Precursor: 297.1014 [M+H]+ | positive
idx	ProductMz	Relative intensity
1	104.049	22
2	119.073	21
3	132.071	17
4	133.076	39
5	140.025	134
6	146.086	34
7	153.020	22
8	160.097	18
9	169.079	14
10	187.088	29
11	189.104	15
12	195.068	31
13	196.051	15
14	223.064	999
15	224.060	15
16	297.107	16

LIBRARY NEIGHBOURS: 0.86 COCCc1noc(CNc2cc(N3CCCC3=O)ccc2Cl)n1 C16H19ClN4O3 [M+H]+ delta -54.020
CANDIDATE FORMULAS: C14H17ClN2O3 (+4.6 ppm), C9H18Cl2N6O (+7.5 ppm), C10H15F3N4OS (+7.6 ppm); 43 CHNOPSFCl formulas within 10 ppm
FORMULA: C14H17ClN2O3
SMILES: c1c(N2CCCC2=O)ccc(Cl)c1NCC(=O)OCC
INSTRUMENT: Bruker timsTOF Pro 2
COLLISION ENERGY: stepped 20/40/60 eV
